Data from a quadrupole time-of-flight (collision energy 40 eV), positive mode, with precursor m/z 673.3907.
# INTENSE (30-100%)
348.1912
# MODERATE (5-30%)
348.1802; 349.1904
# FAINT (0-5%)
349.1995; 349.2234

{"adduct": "[2M+Na]+", "neutral_mass": "325.2002", "formula": "C16H27N3O4", "precursor_ion": "C32H54N6NaO8+"}
